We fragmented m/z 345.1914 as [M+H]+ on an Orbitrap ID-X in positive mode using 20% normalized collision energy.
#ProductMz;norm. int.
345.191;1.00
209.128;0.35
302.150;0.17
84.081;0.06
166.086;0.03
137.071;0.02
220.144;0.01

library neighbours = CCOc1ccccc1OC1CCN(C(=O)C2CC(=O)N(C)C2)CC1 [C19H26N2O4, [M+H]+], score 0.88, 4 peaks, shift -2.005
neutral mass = 344.1848
formula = C18H24N4O3
rdbe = 9
smiles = CN1CC(C(=O)N2CCC(COc3ccc(C4CC4)nn3)C2)CC1=O
